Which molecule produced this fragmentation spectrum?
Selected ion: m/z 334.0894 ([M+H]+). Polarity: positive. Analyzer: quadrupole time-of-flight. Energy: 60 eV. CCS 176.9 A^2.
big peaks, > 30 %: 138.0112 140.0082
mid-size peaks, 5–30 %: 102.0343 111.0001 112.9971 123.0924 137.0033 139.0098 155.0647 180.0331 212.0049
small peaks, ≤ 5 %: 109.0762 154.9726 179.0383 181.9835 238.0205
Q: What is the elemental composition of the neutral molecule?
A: C15H16ClN5S
Q: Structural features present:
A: thioether; benzene ring; pyrazole; aryl chloride
Q: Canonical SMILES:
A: Cc1cc(C)n(CCSc2nnc(-c3ccc(Cl)cc3)[nH]2)n1
